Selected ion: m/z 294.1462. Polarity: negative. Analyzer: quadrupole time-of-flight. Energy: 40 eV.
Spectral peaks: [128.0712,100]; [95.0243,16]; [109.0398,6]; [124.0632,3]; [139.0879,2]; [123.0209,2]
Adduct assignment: [M-H]-. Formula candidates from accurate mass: C14H21N3O4 (+0.9 ppm), C12H23F2N3OS (+1.6 ppm), C15H17N7 (-3.6 ppm), C8H22N7O3P (+4.4 ppm), C14H22ClN5 (-9.8 ppm); 19 CHNOPSFCl formulas within 10 ppm. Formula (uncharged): C14H21N3O4. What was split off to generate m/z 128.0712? C8H10N2O2. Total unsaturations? 6. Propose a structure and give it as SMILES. CC(C)c1noc(CCC(=O)N2CCC(C)(C(=O)O)C2)n1.
